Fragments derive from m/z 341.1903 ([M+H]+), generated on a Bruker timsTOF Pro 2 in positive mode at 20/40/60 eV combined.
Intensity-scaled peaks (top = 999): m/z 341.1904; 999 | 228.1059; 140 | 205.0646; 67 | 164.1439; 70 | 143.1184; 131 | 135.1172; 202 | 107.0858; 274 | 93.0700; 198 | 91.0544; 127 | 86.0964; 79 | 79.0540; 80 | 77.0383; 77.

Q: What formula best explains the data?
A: C17H28N2O3S
Q: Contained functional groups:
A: amide; sulfonamide; piperidine
Q: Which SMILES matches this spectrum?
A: C12CC3CCC1(CS(=O)(=O)N2CC(=O)N1CCCCC1)C3(C)C
